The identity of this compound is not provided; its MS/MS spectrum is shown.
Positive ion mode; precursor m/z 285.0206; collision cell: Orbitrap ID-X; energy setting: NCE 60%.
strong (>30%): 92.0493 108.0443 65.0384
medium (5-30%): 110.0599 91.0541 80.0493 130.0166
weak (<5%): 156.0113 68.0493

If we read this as [M+H]+, the neutral should be 285.0206 - 1.0073 = 284.0133 Da.
Of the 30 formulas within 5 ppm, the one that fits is C10H9ClN4O2S (-0.5 ppm, RDBE 8).
Annotated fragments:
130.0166 C4H5ClN3+, loss of C6H5NO2S
92.0493 C6H6N+, loss of C4H4ClN3O2S
Parts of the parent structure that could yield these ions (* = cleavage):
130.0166 *Nc1ccc(Cl)nn1
92.0493 *c1ccc(N)cc1
Thus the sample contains Sulfachloropyridazine (C10H9ClN4O2S), drawn as Nc1ccc(S(=O)(=O)Nc2ccc(Cl)nn2)cc1.
Is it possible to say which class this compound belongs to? Benzene and substituted derivatives / Benzenesulfonamides
